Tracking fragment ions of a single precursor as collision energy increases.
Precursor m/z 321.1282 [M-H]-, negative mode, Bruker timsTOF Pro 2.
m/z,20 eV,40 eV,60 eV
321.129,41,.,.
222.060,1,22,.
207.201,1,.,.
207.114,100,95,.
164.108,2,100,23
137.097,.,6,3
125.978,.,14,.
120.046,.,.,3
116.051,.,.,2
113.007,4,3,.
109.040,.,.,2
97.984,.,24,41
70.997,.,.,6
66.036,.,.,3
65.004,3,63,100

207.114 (C11H15N2O2-) dominates at low energy and 65.004 (C4HO-) at high energy.
{"fragments": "222.060 C11H12NO2S-; 207.114 C11H15N2O2-; 164.108 C10H14NO-; 125.978 C5H2O2S-; 97.984 C4H2OS-; 65.004 C4HO-", "formula": "C16H22N2O3S", "smiles": "C1CCCC(NC(=O)c2ccc(SC)o2)(C(=O)NCC=C)C1", "name": "5-(methylsulfanyl)-N-{1-[(prop-2-en-1-yl)carbamoyl]cyclohexyl}furan-2-carboxamide"}
